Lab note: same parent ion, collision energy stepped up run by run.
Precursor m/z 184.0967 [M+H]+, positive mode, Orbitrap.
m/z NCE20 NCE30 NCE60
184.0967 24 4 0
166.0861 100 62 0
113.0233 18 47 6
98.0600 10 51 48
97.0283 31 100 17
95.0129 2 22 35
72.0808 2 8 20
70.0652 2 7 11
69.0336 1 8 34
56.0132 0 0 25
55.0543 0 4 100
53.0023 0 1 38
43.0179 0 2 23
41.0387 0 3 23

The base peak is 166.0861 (C9H12NO2+) when the collision energy is low and 55.0543 (C4H7+) when it is high.
Major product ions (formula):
166.0861 C9H12NO2+; 113.0233 C5H5O3+; 98.0600 C5H8NO+; 97.0283 C5H5O2+; 95.0129 C5H3O2+; 72.0808 C4H10N+; 70.0652 C4H8N+; 69.0336 C4H5O+
Which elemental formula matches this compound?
C9H13NO3
What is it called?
1-(pyrrolidine-1-carbonyl)cyclopropane-1-carboxylic acid
Compound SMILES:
O=C(O)C1(C(=O)N2CCCC2)CC1
